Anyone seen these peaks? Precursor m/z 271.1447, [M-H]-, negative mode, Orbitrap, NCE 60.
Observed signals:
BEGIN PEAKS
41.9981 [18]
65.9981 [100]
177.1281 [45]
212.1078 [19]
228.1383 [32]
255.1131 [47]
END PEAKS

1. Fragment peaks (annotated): 255.1131 C15H15N2O2-; 177.1281 C12H17O-; 65.9981 C3NO-
2. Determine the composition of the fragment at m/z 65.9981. C3NO-
3. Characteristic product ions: 41.9981 = cyanate
4. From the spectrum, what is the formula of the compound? C16H20N2O2
5. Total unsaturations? 8
6. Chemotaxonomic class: Cinnamic acids and derivatives / Hydroxycinnamic acids and derivatives
7. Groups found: amide, phenol, nitrile, benzene ring
8. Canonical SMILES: CC(C)c1cc(C=C(C#N)C(N)=O)cc(C(C)C)c1O
